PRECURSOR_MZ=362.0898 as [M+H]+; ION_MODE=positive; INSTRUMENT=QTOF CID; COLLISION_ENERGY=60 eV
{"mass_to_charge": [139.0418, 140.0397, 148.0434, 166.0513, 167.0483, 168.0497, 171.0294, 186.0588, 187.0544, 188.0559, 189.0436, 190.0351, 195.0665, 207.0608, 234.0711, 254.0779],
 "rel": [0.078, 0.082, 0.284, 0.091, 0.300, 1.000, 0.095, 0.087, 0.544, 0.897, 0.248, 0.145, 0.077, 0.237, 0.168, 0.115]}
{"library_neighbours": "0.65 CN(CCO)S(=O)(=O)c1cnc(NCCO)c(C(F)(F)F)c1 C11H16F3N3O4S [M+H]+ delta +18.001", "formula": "C13H14F3N5O2S", "smiles": "n1cc(S(=O)(=O)N(C)C)cn1-c1ccc(C(=N)N)c(C(F)(F)F)c1", "name": "4-[4-(dimethylsulfamoyl)-1H-pyrazol-1-yl]-2-(trifluoromethyl)benzene-1-carboximidamide"}
